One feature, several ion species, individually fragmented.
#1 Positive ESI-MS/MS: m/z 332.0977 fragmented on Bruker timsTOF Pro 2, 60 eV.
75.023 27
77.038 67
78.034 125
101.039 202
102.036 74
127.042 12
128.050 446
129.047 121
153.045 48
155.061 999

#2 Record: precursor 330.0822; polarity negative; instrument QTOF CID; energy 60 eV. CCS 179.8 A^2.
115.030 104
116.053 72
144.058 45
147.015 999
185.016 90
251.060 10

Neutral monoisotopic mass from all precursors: 331.0904 from 332.0977 as [M+H]+, 331.0895 from 330.0822 as [M-H]-.
Molecular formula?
C18H13N5S
Determine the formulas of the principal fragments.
from the [M+H]+ precursor, 155.061 C10H7N2+, 153.045 C10H5N2+, 128.050 C9H6N+, 101.039 C8H5+, 77.038 C6H5+
Which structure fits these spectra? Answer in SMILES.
N#Cc1c(CSc2nnc(-c3ccccc3)[nH]2)cn2ccccc12
